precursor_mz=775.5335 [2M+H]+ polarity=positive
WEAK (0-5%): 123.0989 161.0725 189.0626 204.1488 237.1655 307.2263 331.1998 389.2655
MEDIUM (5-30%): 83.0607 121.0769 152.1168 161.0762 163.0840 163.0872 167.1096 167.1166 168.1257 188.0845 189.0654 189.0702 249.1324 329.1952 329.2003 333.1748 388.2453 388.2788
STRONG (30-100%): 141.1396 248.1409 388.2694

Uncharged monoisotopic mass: 387.2634. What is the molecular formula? C21H33N5O2. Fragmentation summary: 388.2694 C21H34N5O2+; 248.1409 C13H18N3O2+; 167.1166 C9H15N2O+; 141.1396 C8H17N2+; 83.0607 C4H7N2+. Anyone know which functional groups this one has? amide; lactam; tertiary amine; piperidine; pyrrolidine; imidazole. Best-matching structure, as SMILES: CCCN1C(=O)CCC(C(=O)N2CC3CCN(C)CC3C2)C1c1cncn1C. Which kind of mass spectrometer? Bruker timsTOF Pro 2. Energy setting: 60 eV. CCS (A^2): 285.6.
